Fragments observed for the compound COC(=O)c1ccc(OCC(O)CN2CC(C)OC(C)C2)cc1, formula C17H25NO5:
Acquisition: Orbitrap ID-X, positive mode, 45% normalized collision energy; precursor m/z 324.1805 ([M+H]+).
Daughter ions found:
mz 128.1071 intens 1000
mz 70.0651 intens 409
mz 98.0965 intens 327
mz 154.1228 intens 288
mz 130.1228 intens 251
mz 72.0808 intens 154
mz 114.0915 intens 151
mz 324.1810 intens 142
mz 172.1335 intens 134
mz 91.0543 intens 130
mz 110.0965 intens 129
mz 119.0857 intens 123
mz 96.0809 intens 114
mz 112.1122 intens 112
mz 165.0549 intens 110
